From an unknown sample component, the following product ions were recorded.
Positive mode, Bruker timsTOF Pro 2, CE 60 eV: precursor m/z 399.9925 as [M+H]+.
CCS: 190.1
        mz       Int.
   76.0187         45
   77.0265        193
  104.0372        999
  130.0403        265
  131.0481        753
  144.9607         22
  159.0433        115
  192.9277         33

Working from [M+H]+: M = 399.9925 - 1.0073 = 398.9852 Da.
There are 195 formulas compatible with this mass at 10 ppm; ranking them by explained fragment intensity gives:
C12H6ClN5O9 -0.5 ppm, 100%
C12H14ClNO8S2 +0.7 ppm, 100%
C15H11Cl2N3O4S +1.2 ppm, 100%
Fragments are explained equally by C15H11Cl2N3O4S and C12H6ClN5O9; identified formula C15H11Cl2N3O4S (+1.2 ppm, RDBE 11).
Interpreting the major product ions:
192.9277 C6H3Cl2OS+, loss of C9H9N3O3
130.0403 C7H4N3+, loss of C8H8Cl2O4S
Structural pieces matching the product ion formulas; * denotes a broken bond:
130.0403 *Nc1ccc2[nH]nc(*)c2c1
Best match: methyl 5-(3,4-dichlorobenzenesulfonamido)-1H-indazole-3-carboxylate (C15H11Cl2N3O4S), SMILES COC(=O)c1n[nH]c2ccc(NS(=O)(=O)c3ccc(Cl)c(Cl)c3)cc12
Positional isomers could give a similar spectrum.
